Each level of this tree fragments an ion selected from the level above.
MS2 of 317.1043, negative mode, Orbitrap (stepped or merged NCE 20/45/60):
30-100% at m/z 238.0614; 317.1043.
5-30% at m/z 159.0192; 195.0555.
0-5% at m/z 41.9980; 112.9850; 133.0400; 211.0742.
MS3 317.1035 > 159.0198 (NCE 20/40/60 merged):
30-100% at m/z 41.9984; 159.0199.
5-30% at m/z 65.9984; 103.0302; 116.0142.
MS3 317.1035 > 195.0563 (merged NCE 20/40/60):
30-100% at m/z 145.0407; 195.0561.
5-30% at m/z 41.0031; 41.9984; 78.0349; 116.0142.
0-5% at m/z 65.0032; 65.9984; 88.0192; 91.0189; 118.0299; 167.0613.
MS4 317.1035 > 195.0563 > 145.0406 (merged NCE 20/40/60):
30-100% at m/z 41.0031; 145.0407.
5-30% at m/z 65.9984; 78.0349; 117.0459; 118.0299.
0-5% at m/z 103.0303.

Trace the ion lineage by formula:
C18H13N4O2- -(C10H10N2)-> C8H3N2O2-
C18H13N4O2- -(C6H6N2O)-> C12H7N2O- -(C4H2)-> C8H5N2O-
- What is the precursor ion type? [M-H]-
- Top-ranked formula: C18H14N4O2
- Compound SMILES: O=C(Nc1ccccc1NC(=O)c1ccncc1)c1ccncc1
- Name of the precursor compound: N,N'-(1,2-Phenylene)diisonicotinamide
